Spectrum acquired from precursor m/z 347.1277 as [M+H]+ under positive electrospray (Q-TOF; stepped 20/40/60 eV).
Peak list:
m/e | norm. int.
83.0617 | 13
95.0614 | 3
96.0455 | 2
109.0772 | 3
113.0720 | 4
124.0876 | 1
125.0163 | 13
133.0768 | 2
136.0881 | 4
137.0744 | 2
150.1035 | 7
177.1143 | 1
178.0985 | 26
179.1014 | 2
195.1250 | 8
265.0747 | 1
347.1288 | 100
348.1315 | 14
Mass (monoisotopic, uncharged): 346.1197
Which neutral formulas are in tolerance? C17H19ClN4O2 (+2.2 ppm), C17H21F3O2S (-2.9 ppm), C18H14N6O2 (+7.5 ppm), C10H18N8O4S (+9.4 ppm); 87 CHNOPSFCl formulas within 10 ppm
Assigned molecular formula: C17H19ClN4O2
For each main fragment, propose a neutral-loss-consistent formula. 125.0163 C7H6Cl+, 113.0720 C5H9N2O+, 83.0617 C4H7N2+
What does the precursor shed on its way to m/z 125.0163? C10H14N4O2
Assigned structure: Cn1cncc1C1NC(=O)CCC1NC(=O)Cc1cccc(Cl)c1
